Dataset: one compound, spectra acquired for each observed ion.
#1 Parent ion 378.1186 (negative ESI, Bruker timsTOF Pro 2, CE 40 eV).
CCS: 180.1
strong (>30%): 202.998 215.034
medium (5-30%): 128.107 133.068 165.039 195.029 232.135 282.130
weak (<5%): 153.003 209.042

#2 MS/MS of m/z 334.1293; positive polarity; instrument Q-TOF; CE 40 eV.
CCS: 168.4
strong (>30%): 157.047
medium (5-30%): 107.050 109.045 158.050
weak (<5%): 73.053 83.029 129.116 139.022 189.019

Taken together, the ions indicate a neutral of 333.1204 from 378.1186 as [M+HCOO]-, 333.1220 from 334.1293 as [M+H]+.
- Identify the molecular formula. C15H21F2NO3S
- Top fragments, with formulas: from the [M+HCOO]- precursor, 215.034 C10H9F2OS-; 202.998 C8H5F2O2S-; 128.107 C7H14NO-
- SMILES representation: CC(C(=O)NC(C)(C)C)S(=O)Cc1cccc(OC(F)F)c1
